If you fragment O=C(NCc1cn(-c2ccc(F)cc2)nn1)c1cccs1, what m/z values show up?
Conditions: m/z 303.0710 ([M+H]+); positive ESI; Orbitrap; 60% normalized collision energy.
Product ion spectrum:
ABUNDANT, > 30 % | 110.9901 [C5H3OS+], 148.0562
LESS ABUNDANT, 5–30 % | 128.0498, 129.0450 [C8H5N2+]
LOW ABUNDANCE, ≤ 5 % | 119.0494, 121.0451, 124.0561, 146.0405
